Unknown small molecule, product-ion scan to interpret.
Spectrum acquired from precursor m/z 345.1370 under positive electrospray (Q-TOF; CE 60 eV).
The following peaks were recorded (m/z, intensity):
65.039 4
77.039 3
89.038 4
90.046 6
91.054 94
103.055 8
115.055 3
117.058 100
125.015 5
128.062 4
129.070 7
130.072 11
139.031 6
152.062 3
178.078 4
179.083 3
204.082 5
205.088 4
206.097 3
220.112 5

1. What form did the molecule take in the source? [M+H]+
2. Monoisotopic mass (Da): 344.1292
3. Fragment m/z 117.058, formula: C8H7N+
4. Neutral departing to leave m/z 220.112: C3H8ClNO2
5. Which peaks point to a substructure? 125.015 = chlorobenzyl, 91.054 = benzyl/tropylium
6. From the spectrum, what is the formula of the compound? C19H21ClN2O2
7. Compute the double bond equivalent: 10
8. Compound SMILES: C(O)CNC(=O)c1cccc(NC2CC(c3ccccc3Cl)C2)c1
